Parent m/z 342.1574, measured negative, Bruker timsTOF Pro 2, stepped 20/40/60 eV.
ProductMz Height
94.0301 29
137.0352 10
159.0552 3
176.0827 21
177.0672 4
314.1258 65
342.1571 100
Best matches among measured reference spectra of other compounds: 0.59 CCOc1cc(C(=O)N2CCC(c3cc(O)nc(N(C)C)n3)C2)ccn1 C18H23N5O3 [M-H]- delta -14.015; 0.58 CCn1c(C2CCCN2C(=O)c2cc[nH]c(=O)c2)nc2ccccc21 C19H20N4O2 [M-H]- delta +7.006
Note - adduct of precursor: [M-H]-
Q: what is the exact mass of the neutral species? 343.1644
Candidate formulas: C17H21N5O3 (+0.7 ppm), C12H22ClN9O (+3.2 ppm), C10H26N5O6P (+7.6 ppm); 43 CHNOPSFCl formulas within 10 ppm
Molecular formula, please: C17H21N5O3
Translate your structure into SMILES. CCOc1ncccc1C(=O)NC1CCC(=O)NC1c1ccnn1C
Which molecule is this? 2-ethoxy-N-[(2R,3R)-2-(1-methyl-1H-pyrazol-5-yl)-6-oxopiperidin-3-yl]pyridine-3-carboxamide
